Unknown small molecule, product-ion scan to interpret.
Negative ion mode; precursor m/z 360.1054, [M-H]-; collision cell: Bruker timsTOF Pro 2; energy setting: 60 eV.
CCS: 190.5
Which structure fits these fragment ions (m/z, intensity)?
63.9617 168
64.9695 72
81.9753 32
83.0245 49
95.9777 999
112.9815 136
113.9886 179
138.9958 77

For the [M-H]- case the neutral comes to 360.1054 + 1.0073 = 361.1127 Da.
Tolerance 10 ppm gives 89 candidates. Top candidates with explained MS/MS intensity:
C14H23N3O4S2 -0.9 ppm, 100%
C12H17F2N7O2S -1.6 ppm, 100%
C11H21F2N3O6S +2.1 ppm, 100%
C13H21FN5O2PS -3.0 ppm, 100%
C16H24ClNO4S +3.4 ppm, 97%
Candidate C14H23N3O4S2 preferred (-0.9 ppm, RDBE 5); candidates such as C12H17F2N7O2S achieve the same coverage only with more heteroatom kinds.
Explaining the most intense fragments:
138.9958 C5H3N2OS-, loss of C9H19NO3S
81.9753 C3NS-, loss of C11H22N2O4S
64.9695 HO2S-, loss of C14H21N3O2S
63.9617 O2S-, loss of C14H22N3O2S
Annotation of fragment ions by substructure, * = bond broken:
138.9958 *c1cnc(NC(C)=O)s1
81.9753 *c1cnc(*)s1
The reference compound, CCCOC1CCCN(S(=O)(=O)c2cnc(NC(C)=O)s2)CC1, has the formula C14H23N3O4S2.
